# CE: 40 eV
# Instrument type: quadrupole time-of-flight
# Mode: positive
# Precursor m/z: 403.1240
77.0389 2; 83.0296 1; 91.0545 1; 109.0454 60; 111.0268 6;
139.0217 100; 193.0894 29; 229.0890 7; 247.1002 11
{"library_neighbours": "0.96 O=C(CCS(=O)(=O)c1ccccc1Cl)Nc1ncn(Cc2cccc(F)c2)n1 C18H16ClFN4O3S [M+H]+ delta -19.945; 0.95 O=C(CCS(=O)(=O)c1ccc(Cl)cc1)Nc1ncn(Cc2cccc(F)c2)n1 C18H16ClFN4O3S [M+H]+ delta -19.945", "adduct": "[M+H]+", "formula": "C19H19FN4O3S", "fragments": "139.0217 C7H7OS+; 111.0268 C6H7S+; 109.0454 C7H6F+", "diagnostic_ions": "109.0454 = fluorobenzyl", "smiles": "Cc1ccc(S(=O)(=O)CCC(=O)Nc2ncn(Cc3cccc(F)c3)n2)cc1"}
